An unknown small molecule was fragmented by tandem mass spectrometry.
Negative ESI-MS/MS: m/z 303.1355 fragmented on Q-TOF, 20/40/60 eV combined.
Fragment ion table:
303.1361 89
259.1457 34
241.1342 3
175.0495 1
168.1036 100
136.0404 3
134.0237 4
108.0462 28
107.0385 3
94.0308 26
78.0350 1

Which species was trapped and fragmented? [M-H]-. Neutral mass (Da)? 304.1423. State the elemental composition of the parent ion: C16H19N2O4-. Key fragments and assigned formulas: 259.1457 C15H19N2O2-; 168.1036 C9H14NO2-; 134.0237 C7H4NO2-; 108.0462 C6H6NO-; 94.0308 C5H4NO-. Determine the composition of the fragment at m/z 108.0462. C6H6NO-. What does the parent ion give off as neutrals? CO2 (carbon dioxide) to 259.1457. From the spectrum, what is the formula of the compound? C16H20N2O4. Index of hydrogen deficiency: 8. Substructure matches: carboxylic acid, amide, pyridine, pyrrolidine. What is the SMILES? O=C(O)C1CC2CCCCC2N1C(=O)Cn1ccccc1=O.
